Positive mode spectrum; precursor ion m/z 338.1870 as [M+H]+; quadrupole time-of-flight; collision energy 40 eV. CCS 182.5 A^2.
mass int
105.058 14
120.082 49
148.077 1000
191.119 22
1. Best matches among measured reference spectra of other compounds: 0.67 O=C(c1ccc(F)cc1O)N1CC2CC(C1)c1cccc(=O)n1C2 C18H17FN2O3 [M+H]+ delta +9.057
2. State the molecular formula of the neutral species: C20H23N3O2
3. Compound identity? 4-[4-(dimethylamino)benzoyl]-3-(2-methylphenyl)piperazin-2-one
4. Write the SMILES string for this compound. Cc1ccccc1C1C(=O)NCCN1C(=O)c1ccc(N(C)C)cc1
